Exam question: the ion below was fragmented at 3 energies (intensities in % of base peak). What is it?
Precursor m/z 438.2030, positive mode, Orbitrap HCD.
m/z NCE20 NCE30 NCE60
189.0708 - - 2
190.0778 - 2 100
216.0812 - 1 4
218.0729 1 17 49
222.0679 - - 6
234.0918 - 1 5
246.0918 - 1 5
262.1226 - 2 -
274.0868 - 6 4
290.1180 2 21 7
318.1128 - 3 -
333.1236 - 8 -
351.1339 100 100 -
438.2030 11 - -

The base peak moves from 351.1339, C20H19N2O4+, at the lowest energy to 190.0778, C15H10+, at the highest.
Precursor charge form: [M+H]+
Assign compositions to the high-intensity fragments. 351.1339 C20H19N2O4+, 290.1180 C19H16NO2+, 218.0729 C16H10O+, 190.0778 C15H10+
What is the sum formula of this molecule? C24H27N3O5
Annotated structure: c1cc(C(=O)NC(C(=O)NO)C(C)O)ccc1C#Cc1ccc(CN2CCOCC2)cc1
